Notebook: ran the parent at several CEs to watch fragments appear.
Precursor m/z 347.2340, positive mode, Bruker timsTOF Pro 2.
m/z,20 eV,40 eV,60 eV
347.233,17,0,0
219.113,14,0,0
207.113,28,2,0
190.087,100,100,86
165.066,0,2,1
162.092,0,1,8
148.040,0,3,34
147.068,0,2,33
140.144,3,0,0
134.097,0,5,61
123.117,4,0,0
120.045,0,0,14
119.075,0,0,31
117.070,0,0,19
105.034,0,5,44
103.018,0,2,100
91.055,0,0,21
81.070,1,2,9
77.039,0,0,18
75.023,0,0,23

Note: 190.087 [C11H12NO2+] is the top peak at low CE, replaced by 103.018 [C7H3O+] once the energy is high.
adduct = [M+H]+
formula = C20H30N2O3
name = N1-{[(2S,3R)-2-tert-butyloxolan-3-yl]methyl}-N4-(propan-2-yl)benzene-1,4-dicarboxamide
smiles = CC(C)(C)C1OCCC1CNC(=O)c1ccc(C(=O)NC(C)C)cc1
